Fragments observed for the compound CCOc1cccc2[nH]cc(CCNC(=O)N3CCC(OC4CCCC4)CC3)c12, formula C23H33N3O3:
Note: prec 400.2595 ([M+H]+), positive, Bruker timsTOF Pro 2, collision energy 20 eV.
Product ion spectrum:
major [30-100%]: 400.2605 170.1549
moderate [5-30%]: 188.1079 231.1135 84.0811 314.1862 128.0715
minor [0-5%]: 217.1342
CCS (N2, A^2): 198.0
